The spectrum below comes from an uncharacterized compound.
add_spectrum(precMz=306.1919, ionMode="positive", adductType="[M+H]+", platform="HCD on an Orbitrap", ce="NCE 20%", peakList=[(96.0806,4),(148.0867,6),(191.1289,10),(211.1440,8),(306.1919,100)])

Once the [M+H]+ adduct is accounted for, M = 306.1919 - 1.0073 = 305.1846 Da.
5 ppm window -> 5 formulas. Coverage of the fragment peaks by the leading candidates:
C15H31NOS2 -0.3 ppm, 13%
C10H24ClN9 +1.0 ppm, 41%
C15H23N5O2 -1.8 ppm, 100%
C10H23F4N5O +2.5 ppm, 0%
C14H27NO6 +2.6 ppm, 13%
Given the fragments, C15H23N5O2 is the most plausible formula (-1.8 ppm; RDBE 7).
Formulas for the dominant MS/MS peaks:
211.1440 C11H19N2O2+, loss of C4H5N3
191.1289 C10H15N4+, loss of C5H9NO2
148.0867 C8H10N3+, loss of C7H14N2O2
96.0806 C6H10N+, loss of C9H14N4O2
The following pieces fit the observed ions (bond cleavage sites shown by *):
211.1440 *C1CCN(CC(=O)N2CCOCC2)CC1
191.1289 *CN1CCC(Nc2ccncn2)CC1
96.0806 *CN1CCC(*)CC1
Confirmed: O=C(CN1CCC(Nc2ccncn2)CC1)N1CCOCC1 (C15H23N5O2).
